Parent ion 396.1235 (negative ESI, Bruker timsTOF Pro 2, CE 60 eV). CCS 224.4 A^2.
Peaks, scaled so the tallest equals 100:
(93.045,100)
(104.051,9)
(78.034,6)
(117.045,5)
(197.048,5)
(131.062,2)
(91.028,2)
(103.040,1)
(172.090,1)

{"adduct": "[M-H]-", "neutral_mass": "397.1306", "precursor_ion": "C20H19ClN5O2-", "fragments": "197.048 C9H10ClN2O-; 93.045 C5H5N2-; 78.034 C5H4N-", "formula": "C20H20ClN5O2", "rdbe": "13", "groups": "amide, benzene ring, pyridine, pyrazole, aryl chloride", "smiles": "c1(C(=O)Nc2ccc(Cl)c(C(=O)N(C)C)c2)cnn(-c2ccccn2)c1CC"}
